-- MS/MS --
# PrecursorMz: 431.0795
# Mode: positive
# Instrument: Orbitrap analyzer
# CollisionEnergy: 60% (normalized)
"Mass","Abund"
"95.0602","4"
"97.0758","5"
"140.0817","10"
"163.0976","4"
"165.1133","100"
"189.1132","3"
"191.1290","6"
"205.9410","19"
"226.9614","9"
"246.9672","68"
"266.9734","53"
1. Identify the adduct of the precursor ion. [M+H]+
2. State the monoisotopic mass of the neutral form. 430.0728
3. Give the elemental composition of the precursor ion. C16H19BrF3N6+
4. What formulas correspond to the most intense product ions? 266.9734 C8H7BrF3N2+, 246.9672 C8H6BrF2N2+, 165.1133 C8H13N4+
5. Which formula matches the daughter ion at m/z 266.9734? C8H7BrF3N2+
6. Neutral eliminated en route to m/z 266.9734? C8H12N4
7. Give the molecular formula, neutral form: C16H18BrF3N6
8. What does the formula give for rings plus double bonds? 9
9. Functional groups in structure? aniline nitrogen; pyridine; piperazine; pyrimidine; trifluoromethyl; aryl bromide
10. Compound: 2-{4-[5-bromo-3-(trifluoromethyl)pyridin-2-yl]piperazin-1-yl}-N,N-dimethylpyrimidin-4-amine
11. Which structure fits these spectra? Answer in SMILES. CN(C)c1ccnc(N2CCN(c3ncc(Br)cc3C(F)(F)F)CC2)n1
